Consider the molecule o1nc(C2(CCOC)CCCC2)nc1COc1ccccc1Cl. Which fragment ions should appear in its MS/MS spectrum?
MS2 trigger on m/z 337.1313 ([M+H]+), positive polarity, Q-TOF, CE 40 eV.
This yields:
|Product m/z|Relative intensity|assignment|
|:-:|:-:|:-:|
|77.0394|12|C6H5+|
|95.0862|32|C7H11+|
|113.0161|19|C6H6Cl+|
|121.0773|17||
|135.0922|70|C8H11N2+|
|137.1077|34|C8H13N2+|
|141.0106|23|C7H6ClO+|
|178.1106|100|C10H14N2O+|
Collision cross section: 174.9
